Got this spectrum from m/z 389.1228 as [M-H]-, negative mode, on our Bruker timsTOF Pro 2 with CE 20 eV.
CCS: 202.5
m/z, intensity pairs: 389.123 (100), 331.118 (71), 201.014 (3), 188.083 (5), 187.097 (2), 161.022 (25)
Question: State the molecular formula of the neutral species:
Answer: C19H17F3N4O2
Question: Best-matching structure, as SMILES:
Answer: CCn1cnnc1-c1cccc(NC(=O)COc2cccc(C(F)(F)F)c2)c1
